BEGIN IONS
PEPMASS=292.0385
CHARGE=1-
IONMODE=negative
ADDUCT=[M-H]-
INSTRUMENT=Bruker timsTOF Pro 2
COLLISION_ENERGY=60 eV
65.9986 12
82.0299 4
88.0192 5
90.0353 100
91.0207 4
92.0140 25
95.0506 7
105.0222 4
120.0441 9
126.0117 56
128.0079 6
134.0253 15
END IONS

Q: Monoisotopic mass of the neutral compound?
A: 293.0455
Q: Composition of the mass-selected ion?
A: C14H11ClNO4-
Q: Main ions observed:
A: 134.0253 C7H4NO2-, 126.0117 C6H5ClN-, 120.0441 C7H6NO-, 105.0222 C6H3NO-, 95.0506 C6H7O-, 92.0140 C5H2NO-, 90.0353 C6H4N-, 88.0192 C6H2N-
Q: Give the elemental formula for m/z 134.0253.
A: C7H4NO2-
Q: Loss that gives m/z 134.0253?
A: C7H7ClO2
Q: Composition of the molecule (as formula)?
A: C14H12ClNO4
Q: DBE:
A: 9
Q: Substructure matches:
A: carboxylic acid, amide, benzene ring, furan, aryl chloride
Q: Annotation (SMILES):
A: c1(C(=O)O)ccc(NC(=O)c2cc(C)oc2C)cc1Cl
